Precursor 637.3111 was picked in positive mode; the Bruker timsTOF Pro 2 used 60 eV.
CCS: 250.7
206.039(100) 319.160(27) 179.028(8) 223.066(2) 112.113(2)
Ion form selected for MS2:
[2M+H]+
Proposed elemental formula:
C16H22N4OS
What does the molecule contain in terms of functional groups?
amide, piperidine, pyrazole, thiazole
Molecular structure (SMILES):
CCc1csc(-n2cc(C(=O)N3C(C)CCCC3C)cn2)n1
